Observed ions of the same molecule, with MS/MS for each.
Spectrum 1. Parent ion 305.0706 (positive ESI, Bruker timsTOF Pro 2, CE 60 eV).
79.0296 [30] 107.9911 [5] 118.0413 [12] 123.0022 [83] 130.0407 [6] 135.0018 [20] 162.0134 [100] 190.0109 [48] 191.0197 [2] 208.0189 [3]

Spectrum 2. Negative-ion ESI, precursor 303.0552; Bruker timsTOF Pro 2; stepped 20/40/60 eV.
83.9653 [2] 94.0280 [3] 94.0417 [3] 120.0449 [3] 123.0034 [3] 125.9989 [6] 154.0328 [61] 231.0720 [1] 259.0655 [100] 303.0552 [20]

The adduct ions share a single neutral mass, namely 304.0633 from 305.0706 as [M+H]+, 304.0625 from 303.0552 as [M-H]-.
formula	C13H12N4O3S
fragments	from the [M+H]+ precursor, 162.0134 C7H4N3S+, 135.0018 C6H3N2S+, 123.0022 C5H3N2S+, 79.0296 C4H3N2+
smiles	O=C(O)C1CCCN1C(=O)c1csc(-c2ncccn2)n1
